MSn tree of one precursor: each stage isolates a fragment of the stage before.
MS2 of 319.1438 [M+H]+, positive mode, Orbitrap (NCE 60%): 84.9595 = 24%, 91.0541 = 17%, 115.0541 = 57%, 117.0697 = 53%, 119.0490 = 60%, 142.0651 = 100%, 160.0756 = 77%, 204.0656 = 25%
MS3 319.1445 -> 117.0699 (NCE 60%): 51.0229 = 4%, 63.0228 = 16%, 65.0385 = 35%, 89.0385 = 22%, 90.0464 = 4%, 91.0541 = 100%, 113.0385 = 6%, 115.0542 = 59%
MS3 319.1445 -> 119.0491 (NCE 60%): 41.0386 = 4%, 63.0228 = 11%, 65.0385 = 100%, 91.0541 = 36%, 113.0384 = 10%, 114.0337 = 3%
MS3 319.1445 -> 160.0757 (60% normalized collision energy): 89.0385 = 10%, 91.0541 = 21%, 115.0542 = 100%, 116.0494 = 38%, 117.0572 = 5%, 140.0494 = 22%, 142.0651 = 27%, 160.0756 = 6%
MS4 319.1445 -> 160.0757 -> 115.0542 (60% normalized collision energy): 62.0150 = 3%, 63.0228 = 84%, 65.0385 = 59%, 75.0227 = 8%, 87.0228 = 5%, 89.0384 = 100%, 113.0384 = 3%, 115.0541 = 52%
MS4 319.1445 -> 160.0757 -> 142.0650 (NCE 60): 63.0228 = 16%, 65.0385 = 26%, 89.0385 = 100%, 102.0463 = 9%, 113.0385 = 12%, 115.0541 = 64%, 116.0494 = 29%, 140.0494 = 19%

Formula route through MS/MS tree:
C20H19N2O2+ -(C11H10N2O2)-> C9H9+
C20H19N2O2+ -(C10H9NO)-> C10H10NO+ -(CH3NO)-> C9H7+
C20H19N2O2+ -(C10H9NO)-> C10H10NO+ -(H2O)-> C10H8N+
Formula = C20H18N2O2
Smiles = Cc1ccc(-c2cc(C(=O)N3CCc4ccccc4C3)no2)cc1
